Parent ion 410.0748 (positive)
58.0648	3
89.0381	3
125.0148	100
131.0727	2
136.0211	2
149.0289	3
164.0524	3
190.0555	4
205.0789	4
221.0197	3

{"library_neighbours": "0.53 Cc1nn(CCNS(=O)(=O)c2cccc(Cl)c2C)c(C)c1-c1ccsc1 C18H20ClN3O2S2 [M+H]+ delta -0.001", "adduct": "[M+H]+", "candidate_formulas": "C23H14ClF2NO2 (-1.4 ppm), C16H13F6N3OS (-2.0 ppm), C18H20ClN3O2S2 (-2.5 ppm), C13H17FN3O9P (-2.7 ppm); 111 CHNOPSFCl formulas within 5 ppm", "formula": "C18H20ClN3O2S2", "fragments": "205.0789 C11H13N2S+, 190.0555 C10H10N2S+, 125.0148 C7H6Cl+", "class": "Benzenoids > Benzene and substituted derivatives > Halobenzenes", "smiles": "Cc1[nH]nc(-c2c(C)sc(C)c2S(=O)(=O)NCc2ccc(Cl)cc2)c1C", "name": "N-[(4-CHLOROPHENYL)METHYL]-4-(3,4-DIMETHYL-1H-PYRAZOL-5-YL)-2,5-DIMETHYLTHIOPHENE-3-SULFONAMIDE", "instrument": "Orbitrap ID-X", "collision_energy": "60% (normalized)"}
